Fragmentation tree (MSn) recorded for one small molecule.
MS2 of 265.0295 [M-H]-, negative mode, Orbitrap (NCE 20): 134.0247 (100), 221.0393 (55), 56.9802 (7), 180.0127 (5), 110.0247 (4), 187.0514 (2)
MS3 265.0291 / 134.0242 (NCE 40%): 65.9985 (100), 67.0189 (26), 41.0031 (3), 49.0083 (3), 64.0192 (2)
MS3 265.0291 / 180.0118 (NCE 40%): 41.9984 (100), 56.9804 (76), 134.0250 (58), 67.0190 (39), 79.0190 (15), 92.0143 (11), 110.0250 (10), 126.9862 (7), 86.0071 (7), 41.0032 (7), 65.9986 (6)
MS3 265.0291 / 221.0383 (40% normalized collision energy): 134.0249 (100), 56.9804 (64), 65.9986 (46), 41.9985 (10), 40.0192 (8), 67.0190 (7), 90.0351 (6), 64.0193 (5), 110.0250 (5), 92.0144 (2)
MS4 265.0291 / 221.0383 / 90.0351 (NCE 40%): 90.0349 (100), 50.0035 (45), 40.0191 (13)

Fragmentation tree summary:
C11H9N2O4S-, minus CO2 gives C10H9N2O2S-, minus C4H5NO2S gives C6H4N-
FORMULA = C11H10N2O4S
SMILES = O=C(O)c1csc(CCNC(=O)c2ccco2)n1
